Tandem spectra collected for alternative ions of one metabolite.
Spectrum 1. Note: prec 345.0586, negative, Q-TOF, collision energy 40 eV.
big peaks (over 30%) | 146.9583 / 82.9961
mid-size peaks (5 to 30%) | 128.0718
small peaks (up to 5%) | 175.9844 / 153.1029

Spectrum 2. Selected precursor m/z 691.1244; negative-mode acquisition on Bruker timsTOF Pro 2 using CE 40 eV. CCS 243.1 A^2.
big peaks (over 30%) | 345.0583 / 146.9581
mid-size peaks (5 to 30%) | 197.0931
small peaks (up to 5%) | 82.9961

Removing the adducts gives 346.0659 from 345.0586 as [M-H]-; 346.0658 from 691.1244 as [2M-H]-.
1. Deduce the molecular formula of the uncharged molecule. C13H18N2O5S2
2. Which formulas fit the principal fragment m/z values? from the [2M-H]- precursor, 345.0583 C13H17N2O5S2-; 197.0931 C9H13N2O3-; 146.9581 C4H3O2S2-; 82.9961 C4H3S-
3. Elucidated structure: CN(CC(=O)NC1(C(=O)O)CCCC1)S(=O)(=O)c1cccs1
